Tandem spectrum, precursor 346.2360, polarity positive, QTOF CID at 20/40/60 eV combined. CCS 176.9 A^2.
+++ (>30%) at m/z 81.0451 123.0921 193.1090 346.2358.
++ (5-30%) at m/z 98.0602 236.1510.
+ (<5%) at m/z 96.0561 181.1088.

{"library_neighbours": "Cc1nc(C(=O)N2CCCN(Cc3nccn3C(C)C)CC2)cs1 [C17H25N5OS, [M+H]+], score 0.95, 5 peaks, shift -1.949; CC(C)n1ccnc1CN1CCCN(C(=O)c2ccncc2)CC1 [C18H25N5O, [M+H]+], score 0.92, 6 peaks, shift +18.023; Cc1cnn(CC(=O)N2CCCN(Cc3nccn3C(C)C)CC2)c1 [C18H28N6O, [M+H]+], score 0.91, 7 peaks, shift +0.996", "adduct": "[M+H]+", "formula": "C17H27N7O", "precursor_ion": "C17H28N7O+", "groups": "amide; tertiary amine; imidazole", "smiles": "CC(C(=O)N1CCCN(Cc2nccn2C(C)C)CC1)n1cncn1"}
